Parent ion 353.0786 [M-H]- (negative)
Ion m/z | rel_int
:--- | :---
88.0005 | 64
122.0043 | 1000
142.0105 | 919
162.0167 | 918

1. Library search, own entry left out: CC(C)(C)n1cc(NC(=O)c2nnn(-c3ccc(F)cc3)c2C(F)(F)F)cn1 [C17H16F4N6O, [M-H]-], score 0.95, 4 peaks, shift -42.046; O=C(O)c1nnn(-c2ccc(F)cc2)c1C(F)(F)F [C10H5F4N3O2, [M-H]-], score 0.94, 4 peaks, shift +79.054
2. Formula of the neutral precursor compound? C14H10F4N6O
3. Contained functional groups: amide, benzene ring, pyrazole, trifluoromethyl, aryl fluoride
4. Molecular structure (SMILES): Cn1cc(NC(=O)c2nnn(-c3ccc(F)cc3)c2C(F)(F)F)cn1
5. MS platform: Bruker timsTOF Pro 2
6. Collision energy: 60 eV
7. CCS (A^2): 173.8
